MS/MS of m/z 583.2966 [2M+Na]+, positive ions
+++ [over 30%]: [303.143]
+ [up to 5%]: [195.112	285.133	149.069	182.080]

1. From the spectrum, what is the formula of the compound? C13H20N4O3
2. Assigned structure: CNC(=O)C1(COC)CCCN1C(=O)Cc1ccn[nH]1
3. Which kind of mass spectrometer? Bruker timsTOF Pro 2
4. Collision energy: 60 eV
5. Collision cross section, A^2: 230.9
